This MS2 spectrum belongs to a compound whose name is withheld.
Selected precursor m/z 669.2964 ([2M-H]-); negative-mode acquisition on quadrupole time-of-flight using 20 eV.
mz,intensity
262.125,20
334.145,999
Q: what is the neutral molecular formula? C21H21NO3. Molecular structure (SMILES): O=C(O)CCN(Cc1ccccc1)C(=O)C1C2Cc3ccccc3C21.
